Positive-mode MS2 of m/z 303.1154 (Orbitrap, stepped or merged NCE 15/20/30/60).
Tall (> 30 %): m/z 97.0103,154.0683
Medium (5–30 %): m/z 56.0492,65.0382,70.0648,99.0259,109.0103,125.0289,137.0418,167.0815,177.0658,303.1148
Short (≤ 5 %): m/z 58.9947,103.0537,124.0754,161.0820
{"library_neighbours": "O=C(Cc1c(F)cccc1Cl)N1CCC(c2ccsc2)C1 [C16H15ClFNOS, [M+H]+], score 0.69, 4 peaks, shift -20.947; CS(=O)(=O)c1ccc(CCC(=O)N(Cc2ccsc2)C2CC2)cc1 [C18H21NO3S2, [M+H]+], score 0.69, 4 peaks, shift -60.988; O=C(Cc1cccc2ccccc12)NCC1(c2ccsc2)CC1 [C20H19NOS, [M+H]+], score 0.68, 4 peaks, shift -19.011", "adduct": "[M+H]+", "formula": "C16H18N2O2S", "rdbe": "9", "smiles": "COc1cccc(NC(=O)NCC2(c3cccs3)CC2)c1"}
